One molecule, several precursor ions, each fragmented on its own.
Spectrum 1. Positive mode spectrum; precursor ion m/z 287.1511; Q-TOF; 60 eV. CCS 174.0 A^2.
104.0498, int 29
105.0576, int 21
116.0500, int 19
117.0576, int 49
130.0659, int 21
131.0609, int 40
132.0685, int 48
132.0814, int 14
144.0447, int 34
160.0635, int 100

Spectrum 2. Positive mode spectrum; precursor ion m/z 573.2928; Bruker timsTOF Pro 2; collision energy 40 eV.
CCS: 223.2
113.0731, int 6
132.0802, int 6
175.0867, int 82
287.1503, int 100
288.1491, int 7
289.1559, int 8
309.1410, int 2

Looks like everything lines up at 286.1438 from 287.1511 as [M+H]+, 286.1428 from 573.2928 as [2M+H]+ neutral.
Formula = C15H18N4O2
Fragments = from the [2M+H]+ precursor, 287.1503 C15H19N4O2+; 175.0867 C10H11N2O+; 132.0802 C9H10N+
Name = 5-({[3-(propan-2-yl)-1,2,4-oxadiazol-5-yl]methyl}amino)-1,2,3,4-tetrahydroisoquinolin-1-one
Smiles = C1CNC(=O)c2cccc(NCc3nc(C(C)C)no3)c21
